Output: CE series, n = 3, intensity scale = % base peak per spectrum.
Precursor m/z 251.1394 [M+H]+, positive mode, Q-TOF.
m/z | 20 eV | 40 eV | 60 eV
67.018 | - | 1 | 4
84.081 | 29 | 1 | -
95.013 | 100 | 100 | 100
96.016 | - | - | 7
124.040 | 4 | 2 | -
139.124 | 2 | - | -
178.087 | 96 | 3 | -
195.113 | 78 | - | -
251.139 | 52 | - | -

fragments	195.113 C10H15N2O2+; 178.087 C10H12NO2+; 95.013 C5H3O2+; 84.081 C5H10N+
formula	C13H18N2O3
smiles	CCC(=O)NC1CCN(C(=O)c2ccoc2)CC1
